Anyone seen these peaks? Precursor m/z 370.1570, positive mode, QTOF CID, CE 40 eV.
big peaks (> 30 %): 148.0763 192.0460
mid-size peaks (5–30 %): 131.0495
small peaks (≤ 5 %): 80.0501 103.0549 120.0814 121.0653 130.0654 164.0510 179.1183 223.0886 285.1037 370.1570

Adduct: [M+H]+
Formula: C20H20FN3O3
Groups: amide, lactam, benzene ring, pyridine, aryl fluoride
Smiles: CN(C(=O)c1cc2c(cc1F)NC(=O)CC2)C1CCOC1c1cccnc1
